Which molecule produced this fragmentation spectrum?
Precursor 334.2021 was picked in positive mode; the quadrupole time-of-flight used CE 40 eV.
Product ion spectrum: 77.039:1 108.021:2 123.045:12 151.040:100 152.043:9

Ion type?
[M+H]+
What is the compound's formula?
C19H27NO4
Suggested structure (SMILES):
COc1cc(C(=O)N2CCC(OC)CC2)ccc1OC1CCCC1
